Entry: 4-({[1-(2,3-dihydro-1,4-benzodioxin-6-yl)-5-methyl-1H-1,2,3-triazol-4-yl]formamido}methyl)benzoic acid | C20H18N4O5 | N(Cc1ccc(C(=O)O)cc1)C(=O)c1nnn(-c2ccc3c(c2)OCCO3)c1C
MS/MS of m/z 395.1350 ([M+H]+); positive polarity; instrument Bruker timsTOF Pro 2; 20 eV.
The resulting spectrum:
134.060 7.4,
135.044 19.2,
162.055 2.7,
176.071 3.1,
188.071 4.3,
189.078 8.4,
190.087 62.0,
216.066 29.9,
218.082 2.1,
232.084 20.7,
244.072 8.3,
322.109 2.6,
324.116 2.7,
338.103 3.9,
339.135 2.0,
367.130 4.3,
395.136 100.0
